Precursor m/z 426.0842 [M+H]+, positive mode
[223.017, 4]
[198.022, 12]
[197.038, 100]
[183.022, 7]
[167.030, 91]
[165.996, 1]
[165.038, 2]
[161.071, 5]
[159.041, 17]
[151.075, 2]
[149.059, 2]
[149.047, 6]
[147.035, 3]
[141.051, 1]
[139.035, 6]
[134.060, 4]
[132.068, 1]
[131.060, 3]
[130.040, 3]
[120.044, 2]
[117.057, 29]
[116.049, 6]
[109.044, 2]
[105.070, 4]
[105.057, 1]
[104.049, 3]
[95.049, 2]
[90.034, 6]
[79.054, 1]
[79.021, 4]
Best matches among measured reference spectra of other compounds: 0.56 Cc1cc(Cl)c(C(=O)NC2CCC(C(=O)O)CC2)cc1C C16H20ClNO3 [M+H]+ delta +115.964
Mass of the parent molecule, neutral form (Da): 425.0769
Identify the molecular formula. C17H14F3N5O3S
Name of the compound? N-[3-(1-methyl-1H-1,2,3,4-tetrazol-5-yl)benzenesulfonyl]-2-[4-(trifluoromethyl)phenyl]acetamide
Which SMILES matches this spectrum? Cn1nnnc1-c1cccc(S(=O)(=O)NC(=O)Cc2ccc(C(F)(F)F)cc2)c1
Instrument: Orbitrap ID-X
Collision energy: 60% (normalized)
